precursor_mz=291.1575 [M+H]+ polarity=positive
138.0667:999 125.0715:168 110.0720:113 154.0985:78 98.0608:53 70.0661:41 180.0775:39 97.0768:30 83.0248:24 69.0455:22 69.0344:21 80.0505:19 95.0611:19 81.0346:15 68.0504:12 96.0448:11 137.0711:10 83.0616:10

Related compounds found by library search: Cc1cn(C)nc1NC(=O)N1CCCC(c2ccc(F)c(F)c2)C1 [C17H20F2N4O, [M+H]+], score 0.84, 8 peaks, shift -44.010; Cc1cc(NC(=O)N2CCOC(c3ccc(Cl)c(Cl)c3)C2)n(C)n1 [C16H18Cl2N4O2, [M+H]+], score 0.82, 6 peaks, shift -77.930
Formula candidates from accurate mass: C13H18N6O2 (+3.8 ppm), C15H24F2OS (-4.7 ppm), C18H20F2O (+6.9 ppm); 21 CHNOPSFCl formulas within 10 ppm
Which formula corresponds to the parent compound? C13H18N6O2
Inferred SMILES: Cc1noc(C2CCN(C(=O)Nc3cc(C)n(C)n3)C2)n1
Which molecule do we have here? N-(1,5-dimethyl-1H-pyrazol-3-yl)-3-(3-methyl-1,2,4-oxadiazol-5-yl)pyrrolidine-1-carboxamide
Instrument: Bruker timsTOF Pro 2
CE: 40 eV
CCS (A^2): 172.7
